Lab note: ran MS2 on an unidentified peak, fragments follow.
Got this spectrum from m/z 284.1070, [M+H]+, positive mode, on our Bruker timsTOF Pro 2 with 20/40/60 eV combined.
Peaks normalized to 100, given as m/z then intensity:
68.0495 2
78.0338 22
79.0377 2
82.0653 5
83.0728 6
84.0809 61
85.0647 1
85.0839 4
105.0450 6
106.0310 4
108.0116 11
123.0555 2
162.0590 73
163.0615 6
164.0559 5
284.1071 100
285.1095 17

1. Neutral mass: 283.0991
2. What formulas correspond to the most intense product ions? 162.0590 C6H12NO2S+, 108.0116 C2H6NO2S+, 106.0310 C3H8NOS+, 105.0450 C6H5N2+, 84.0809 C5H10N+, 83.0728 C5H9N+, 82.0653 C5H8N+, 78.0338 C5H4N+
3. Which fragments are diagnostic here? 84.0809 = tetrahydropyridinium (piperidine type)
4. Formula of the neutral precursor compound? C12H17N3O3S
5. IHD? 6
6. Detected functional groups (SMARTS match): amide; sulfonamide; pyridine; piperidine
7. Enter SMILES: O=C(NC1CCCN(S(C)(=O)=O)C1)c1ccccn1
